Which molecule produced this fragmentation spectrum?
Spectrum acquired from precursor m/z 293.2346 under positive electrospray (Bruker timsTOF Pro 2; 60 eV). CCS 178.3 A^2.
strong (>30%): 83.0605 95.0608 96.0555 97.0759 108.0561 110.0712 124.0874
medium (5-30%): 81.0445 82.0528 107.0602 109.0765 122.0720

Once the [M+H]+ adduct is accounted for, M = 293.2346 - 1.0073 = 292.2273 Da.
Candidate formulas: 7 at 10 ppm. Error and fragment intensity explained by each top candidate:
C14H33N2O2P -2.2 ppm, 33%
C16H28N4O +3.5 ppm, 100%
C9H25FN10 +8.7 ppm, 24%
Final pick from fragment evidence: C16H28N4O, at +3.5 ppm, RDBE 5.
Key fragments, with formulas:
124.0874 C6H10N3+, loss of C10H19NO
110.0712 C5H8N3+, loss of C11H21NO
108.0561 C5H6N3+, loss of C11H23NO
97.0759 C5H9N2+, loss of C11H20N2O
96.0555 C4H6N3+, loss of C12H23NO
95.0608 C5H7N2+, loss of C11H22N2O
83.0605 C4H7N2+, loss of C12H22N2O
82.0528 C4H6N2+, loss of C12H23N2O
81.0445 C4H5N2+, loss of C12H24N2O
Substructure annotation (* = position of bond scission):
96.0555 *N(*)c1cnn(C)c1
83.0605 *c1cnn(C)c1
82.0528 *c1cnn(C)c1
81.0445 *c1cnn(C)c1
Answer: C16H28N4O, CCCC(CCC)C(=O)N1CCN(c2cnn(C)c2)CC1
